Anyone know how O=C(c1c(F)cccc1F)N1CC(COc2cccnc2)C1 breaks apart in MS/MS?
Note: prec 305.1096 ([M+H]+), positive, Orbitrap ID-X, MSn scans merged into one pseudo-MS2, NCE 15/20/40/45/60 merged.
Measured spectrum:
305.1096;100 = C16H15F2N2O2+
154.0460;2 = C8H6F2N+
148.0754;6 = C9H10NO+
141.0149;92 = C7H3F2O+
133.0523;4 = C8H7NO+
96.0443;53 = C5H6NO+
68.0495;3 = C4H6N+
63.0229;10 = C5H3+
